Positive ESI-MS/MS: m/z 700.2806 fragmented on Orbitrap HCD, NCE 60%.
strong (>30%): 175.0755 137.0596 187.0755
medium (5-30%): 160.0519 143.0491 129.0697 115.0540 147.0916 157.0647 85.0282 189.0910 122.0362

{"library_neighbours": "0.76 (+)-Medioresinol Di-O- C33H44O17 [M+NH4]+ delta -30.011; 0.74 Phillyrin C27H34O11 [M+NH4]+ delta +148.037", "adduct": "[M+NH4]+", "formula": "C32H42O16", "class": "Lignan glycosides", "groups": "alcohol; methoxy; glycoside; benzene ring", "smiles": "c1cc(OC2OC(CO)C(O)C(O)C2O)c(OC)cc1C1OCC2C(c3ccc(OC4OC(CO)C(O)C(O)C4O)c(OC)c3)OCC12", "name": "Pinoresinol diglucoside", "reported_from": "Eucommia ulmoides, Sedum sarmentosum and others"}
